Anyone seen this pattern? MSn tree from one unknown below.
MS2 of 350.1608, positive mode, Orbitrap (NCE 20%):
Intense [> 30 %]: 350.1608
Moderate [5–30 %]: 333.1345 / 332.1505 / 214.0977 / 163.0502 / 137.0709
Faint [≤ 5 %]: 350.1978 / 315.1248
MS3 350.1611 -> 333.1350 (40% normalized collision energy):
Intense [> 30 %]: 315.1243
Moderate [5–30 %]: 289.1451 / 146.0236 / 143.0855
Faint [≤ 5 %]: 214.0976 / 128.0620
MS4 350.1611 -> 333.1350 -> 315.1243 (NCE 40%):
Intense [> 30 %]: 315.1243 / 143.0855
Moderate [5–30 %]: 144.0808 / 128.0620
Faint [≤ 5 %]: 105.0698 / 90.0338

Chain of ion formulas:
C19H20N5O2+ -(H3N)-> C19H17N4O2+ -(H2O)-> C19H15N4O+
- Precursor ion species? [M+H]+
- Empirical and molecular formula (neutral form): C19H19N5O2
- Enter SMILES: N(C(N)=O)c1ccc(C(=O)Nc2cc(-c3cc(C)cc(C)c3)[nH]n2)cc1
- Compound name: 4-(carbamoylamino)-N-[3-(3,5-dimethylphenyl)-1H-pyrazol-5-yl]benzamide
